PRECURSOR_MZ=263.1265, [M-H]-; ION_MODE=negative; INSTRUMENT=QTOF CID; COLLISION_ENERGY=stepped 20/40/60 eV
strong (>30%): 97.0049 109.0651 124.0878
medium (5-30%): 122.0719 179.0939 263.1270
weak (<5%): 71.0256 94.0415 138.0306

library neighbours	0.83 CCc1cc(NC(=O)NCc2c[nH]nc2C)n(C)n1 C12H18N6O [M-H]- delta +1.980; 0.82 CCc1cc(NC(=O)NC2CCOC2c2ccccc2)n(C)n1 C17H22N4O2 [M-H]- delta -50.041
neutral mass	264.1335
formula	C11H16N6O2
groups	urea, pyrazole
smiles	CCc1cc(NC(=O)NCc2nc(C)no2)n(C)n1
name	3-(3-ethyl-1-methyl-1H-pyrazol-5-yl)-1-[(3-methyl-1,2,4-oxadiazol-5-yl)methyl]urea
